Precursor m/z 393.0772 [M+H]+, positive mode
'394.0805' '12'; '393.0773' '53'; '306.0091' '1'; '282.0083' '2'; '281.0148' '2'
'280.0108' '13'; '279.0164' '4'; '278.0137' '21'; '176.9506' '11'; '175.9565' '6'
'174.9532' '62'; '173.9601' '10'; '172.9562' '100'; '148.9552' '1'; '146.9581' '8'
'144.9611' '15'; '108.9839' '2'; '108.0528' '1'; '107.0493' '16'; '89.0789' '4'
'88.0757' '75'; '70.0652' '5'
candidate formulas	C19H18Cl2N2O3 (+1.2 ppm), C10H22ClN4O6PS (+3.3 ppm), C11H17N6O6PS (+8.0 ppm), C12H16F4N2O6S (+8.7 ppm), C9H22Cl2N8OS2 (-9.1 ppm); 208 CHNOPSFCl formulas within 10 ppm
formula	C19H18Cl2N2O3
groups	amide, benzene ring, morpholine, aryl chloride
smiles	O=C(Nc1ccc(CC(=O)N2CCOCC2)cc1)c1cc(Cl)ccc1Cl
instrument	Bruker timsTOF Pro 2
collision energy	stepped 20/40/60 eV
ccs	201.0
